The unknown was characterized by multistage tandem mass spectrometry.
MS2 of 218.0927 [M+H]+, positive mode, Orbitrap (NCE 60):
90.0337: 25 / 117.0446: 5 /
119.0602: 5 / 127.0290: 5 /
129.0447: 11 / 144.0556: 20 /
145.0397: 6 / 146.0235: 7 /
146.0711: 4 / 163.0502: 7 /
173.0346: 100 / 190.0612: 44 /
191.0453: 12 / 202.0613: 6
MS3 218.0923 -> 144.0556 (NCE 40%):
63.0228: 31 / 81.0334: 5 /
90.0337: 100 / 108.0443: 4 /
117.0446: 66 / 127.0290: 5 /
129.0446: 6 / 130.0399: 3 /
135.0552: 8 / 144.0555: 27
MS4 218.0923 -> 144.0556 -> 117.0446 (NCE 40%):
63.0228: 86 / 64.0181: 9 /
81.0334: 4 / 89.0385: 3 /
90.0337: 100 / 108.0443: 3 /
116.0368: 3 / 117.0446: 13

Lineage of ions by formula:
C11H12N3O2+ -(C3H6O2)-> C8H6N3+ -(CHN)-> C7H5N2+
1. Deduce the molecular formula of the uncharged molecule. C11H11N3O2
2. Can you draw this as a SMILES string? CCNc1ncnc2cc(C(=O)O)ccc12
